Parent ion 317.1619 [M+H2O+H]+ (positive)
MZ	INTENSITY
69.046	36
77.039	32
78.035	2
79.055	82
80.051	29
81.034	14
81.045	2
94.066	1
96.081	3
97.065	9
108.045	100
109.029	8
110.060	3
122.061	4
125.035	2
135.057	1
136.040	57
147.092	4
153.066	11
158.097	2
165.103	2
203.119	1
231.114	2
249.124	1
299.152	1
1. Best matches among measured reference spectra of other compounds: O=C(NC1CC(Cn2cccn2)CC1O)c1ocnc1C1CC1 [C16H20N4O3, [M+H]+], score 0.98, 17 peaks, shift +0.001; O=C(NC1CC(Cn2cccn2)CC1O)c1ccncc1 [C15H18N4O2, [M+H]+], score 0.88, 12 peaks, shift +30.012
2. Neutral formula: C16H18N4O2
3. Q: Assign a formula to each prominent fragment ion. 109.029 C6H5O2+, 108.045 C6H6NO+, 80.051 C5H6N+, 79.055 C6H7+, 77.039 C6H5+
4. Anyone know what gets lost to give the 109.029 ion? C10H16N4O
5. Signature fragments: 77.039 = phenyl
6. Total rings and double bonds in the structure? 10
7. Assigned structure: O=C(O)C(c1ccccc1)N1CCN(c2cnccn2)CC1
8. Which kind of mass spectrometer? Bruker timsTOF Pro 2
9. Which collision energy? 40 eV
10. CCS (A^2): 176.3
